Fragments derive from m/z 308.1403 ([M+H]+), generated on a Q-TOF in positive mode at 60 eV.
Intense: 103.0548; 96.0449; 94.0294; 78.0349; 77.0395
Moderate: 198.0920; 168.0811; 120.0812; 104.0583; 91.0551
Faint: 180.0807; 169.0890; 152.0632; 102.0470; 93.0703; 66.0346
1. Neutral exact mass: 307.1321
2. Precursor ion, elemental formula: C18H18N3O2+
3. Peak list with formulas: 103.0548 C8H7+; 96.0449 C5H6NO+; 94.0294 C5H4NO+; 78.0349 C5H4N+; 77.0395 C6H5+
4. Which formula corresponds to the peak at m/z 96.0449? C5H6NO+
5. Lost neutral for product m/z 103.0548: C10H11N3O2
6. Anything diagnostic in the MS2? 91.0551 = benzyl/tropylium, 77.0395 = phenyl
7. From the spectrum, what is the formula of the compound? C18H17N3O2
8. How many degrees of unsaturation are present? 12
9. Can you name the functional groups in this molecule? amide; benzene ring; pyridine
10. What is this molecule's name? N-[2-(2-oxo-1,2-dihydropyridin-1-yl)-1-phenylethyl]-1H-pyrrole-2-carboxamide
11. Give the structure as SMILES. O=C(NC(Cn1ccccc1=O)c1ccccc1)c1ccc[nH]1
